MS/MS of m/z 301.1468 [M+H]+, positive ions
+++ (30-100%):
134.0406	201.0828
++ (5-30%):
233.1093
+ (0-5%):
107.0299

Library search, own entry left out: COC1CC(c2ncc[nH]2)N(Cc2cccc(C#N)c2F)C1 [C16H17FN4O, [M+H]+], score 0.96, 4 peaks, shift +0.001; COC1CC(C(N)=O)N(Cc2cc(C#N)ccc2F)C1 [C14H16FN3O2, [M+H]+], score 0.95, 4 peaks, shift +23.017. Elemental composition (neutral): C16H17FN4O. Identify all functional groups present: methoxy; tertiary amine; nitrile; benzene ring; pyrrolidine; imidazole; aryl fluoride. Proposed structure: COC1CC(c2ncc[nH]2)N(Cc2cc(C#N)ccc2F)C1. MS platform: Bruker timsTOF Pro 2. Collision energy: 40 eV. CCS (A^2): 168.8.
